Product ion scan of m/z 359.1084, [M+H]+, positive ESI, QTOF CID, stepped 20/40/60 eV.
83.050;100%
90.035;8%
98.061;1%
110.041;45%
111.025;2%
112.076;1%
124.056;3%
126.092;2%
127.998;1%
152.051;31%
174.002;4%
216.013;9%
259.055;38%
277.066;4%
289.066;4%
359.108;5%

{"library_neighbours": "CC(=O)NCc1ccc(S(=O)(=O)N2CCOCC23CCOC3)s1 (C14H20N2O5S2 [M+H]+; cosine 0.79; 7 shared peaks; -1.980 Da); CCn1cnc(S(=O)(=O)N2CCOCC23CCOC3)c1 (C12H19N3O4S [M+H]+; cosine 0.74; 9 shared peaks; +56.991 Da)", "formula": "C15H19FN2O5S", "precursor_ion": "C15H20FN2O5S+", "fragments": "259.055 C10H12FN2O3S+, 110.041 C6H5FN+, 83.050 C5H7O+", "groups": "amide, sulfonamide, benzene ring, morpholine, aryl fluoride", "smiles": "CC(=O)Nc1cc(S(=O)(=O)N2CCOCC23CCOC3)ccc1F"}
